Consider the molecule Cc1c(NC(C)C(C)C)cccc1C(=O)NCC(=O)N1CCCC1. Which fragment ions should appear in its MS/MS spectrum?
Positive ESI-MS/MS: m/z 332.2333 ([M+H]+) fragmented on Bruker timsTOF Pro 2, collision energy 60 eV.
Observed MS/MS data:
No.	Mass	intensity
1	72.081	188
2	77.039	475
3	79.054	639
4	91.055	216
5	105.070	152
6	106.066	999
7	108.080	108
8	118.066	384
9	132.081	236
10	133.089	205
11	134.060	108
12	134.097	223
13	146.097	322
14	160.113	259
15	161.119	150
16	176.144	116
Collision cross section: 193.9
